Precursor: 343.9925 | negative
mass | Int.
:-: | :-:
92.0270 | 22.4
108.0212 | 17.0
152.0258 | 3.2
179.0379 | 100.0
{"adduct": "[M-H]-", "formula": "C14H13Cl2NO3S", "smiles": "CCOc1ccc(S(=O)(=O)Nc2cc(Cl)ccc2Cl)cc1", "instrument": "Bruker timsTOF Pro 2", "collision_energy": "60 eV", "ccs": "176.8"}
